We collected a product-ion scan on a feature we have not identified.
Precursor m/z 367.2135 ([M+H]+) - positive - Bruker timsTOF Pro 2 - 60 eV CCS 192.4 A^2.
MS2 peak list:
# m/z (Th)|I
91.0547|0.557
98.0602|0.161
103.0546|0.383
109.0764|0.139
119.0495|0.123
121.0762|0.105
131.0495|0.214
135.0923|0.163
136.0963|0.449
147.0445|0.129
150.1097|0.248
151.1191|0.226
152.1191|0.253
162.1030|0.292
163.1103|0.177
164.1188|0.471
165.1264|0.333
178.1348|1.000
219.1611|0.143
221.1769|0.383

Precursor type [M+H]+; M(neutral) = 367.2135 - 1.0073 = 366.2062 Da.
My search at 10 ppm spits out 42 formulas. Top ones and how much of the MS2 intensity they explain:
C18H27FN4O3 -1.4 ppm, 96%
C21H26N4O2 +1.8 ppm, 96%
C14H23FN10O +6.0 ppm, 90%
C18H30N4O2S -7.4 ppm, 96%
Parsimony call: C21H26N4O2 (+1.8 ppm, RDBE 11) beats C18H27FN4O3, which covers the fragments equally but needs more heteroatom kinds.
How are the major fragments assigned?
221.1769 C12H21N4+, loss of C9H6O2
178.1348 C10H16N3+, loss of C11H11NO2
164.1188 C9H14N3+, loss of C12H13NO2
162.1030 C9H12N3+, loss of C12H15NO2
152.1191 C8H14N3+, loss of C13H13NO2
135.0923 C8H11N2+, loss of C13H16N2O2
131.0495 C9H7O+, loss of C12H20N4O
103.0546 C8H7+, loss of C13H20N4O2
91.0547 C7H7+, loss of C14H20N4O2; benzyl/tropylium
Portions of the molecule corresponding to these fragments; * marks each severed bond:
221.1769 *N1CCN(c2cc(C)nc(C(C)C)n2)CC1
152.1191 *N(*)c1cc(C)nc(C(C)C)n1
135.0923 *c1cc(C)nc(C(C)C)n1
91.0547 *Cc1ccccc1*
These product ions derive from C(C)(C)c1nc(C)cc(N2CCN(C(=O)C3Cc4ccccc4O3)CC2)n1, molecular formula C21H26N4O2.
